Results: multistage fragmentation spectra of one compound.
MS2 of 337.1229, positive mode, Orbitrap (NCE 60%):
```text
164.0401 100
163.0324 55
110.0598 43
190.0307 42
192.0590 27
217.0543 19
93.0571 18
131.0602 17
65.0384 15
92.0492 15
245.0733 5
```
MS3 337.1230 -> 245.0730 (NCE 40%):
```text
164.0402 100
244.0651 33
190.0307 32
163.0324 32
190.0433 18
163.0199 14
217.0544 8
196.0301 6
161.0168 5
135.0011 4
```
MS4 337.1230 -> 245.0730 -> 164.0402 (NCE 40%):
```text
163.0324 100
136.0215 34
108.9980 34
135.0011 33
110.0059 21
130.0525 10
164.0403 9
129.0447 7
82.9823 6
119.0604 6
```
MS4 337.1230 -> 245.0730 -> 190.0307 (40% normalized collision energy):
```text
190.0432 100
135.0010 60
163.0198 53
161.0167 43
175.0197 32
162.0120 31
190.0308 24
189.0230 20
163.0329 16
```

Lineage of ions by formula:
C17H17N6S+ -(C6H6N)-> C11H11N5S+ -(C3H3N3)-> C8H8N2S+
C17H17N6S+ -(C6H6N)-> C11H11N5S+ -(C3H5N)-> C8H6N4S+
{"adduct": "[M+H]+", "formula": "C17H16N6S", "smiles": "c1(Nc2nc(CC)nc3sccc23)cnn(Cc2ccccn2)c1"}
